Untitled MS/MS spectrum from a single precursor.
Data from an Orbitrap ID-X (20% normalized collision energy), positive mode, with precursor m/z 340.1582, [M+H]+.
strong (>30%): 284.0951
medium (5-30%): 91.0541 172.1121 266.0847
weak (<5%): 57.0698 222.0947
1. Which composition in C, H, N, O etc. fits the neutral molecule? C17H25NO4S
2. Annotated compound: isobutyl 4-(benzylsulfonyl)piperidine-1-carboxylate
3. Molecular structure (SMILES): CC(C)COC(=O)N1CCC(S(=O)(=O)Cc2ccccc2)CC1
